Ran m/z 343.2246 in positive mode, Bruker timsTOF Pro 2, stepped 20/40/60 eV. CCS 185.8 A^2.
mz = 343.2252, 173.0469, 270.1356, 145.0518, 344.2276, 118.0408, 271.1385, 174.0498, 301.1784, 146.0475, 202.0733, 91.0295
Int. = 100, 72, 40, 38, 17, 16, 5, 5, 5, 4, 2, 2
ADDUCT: [M+H]+
FORMULA: C18H26N6O
GROUPS: amide, tertiary amine, pyridine, piperidine
SMILES: CC(C)N(C)CC1CCN(C(=O)c2ccnc(-n3cncn3)c2)CC1
